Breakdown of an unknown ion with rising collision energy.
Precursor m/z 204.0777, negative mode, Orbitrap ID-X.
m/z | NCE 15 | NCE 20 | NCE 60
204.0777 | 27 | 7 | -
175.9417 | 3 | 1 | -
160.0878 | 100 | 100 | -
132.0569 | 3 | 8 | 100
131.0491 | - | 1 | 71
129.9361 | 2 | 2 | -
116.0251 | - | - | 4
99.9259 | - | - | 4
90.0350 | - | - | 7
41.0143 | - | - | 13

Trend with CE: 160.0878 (C9H10N3-) dominant early, 132.0569 (C7H6N3-) dominant late.
Adduct	[M-H]-
Formula	C10H11N3O2
Smiles	CCn1ncc2cc(C(=O)O)c(C)nc21
